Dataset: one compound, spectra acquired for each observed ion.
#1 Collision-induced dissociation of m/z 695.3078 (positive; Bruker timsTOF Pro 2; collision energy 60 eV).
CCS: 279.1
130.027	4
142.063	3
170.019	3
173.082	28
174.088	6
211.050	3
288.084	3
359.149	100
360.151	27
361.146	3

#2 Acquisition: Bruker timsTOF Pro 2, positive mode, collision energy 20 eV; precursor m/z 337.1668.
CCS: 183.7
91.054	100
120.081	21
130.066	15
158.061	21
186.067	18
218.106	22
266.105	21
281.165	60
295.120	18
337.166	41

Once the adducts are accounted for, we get 336.1593 from 695.3078 as [2M+Na]+; 336.1595 from 337.1668 as [M+H]+.
Q: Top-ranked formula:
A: C19H20N4O2
Q: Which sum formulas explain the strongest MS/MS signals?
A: from the [2M+Na]+ precursor, 359.149 C19H20N4NaO2+, 173.082 C9H9N4+, 130.027 C6H5NNaO+
Q: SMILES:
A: CCCOc1ccccc1NC(=O)c1cn(Cc2ccccc2)nn1
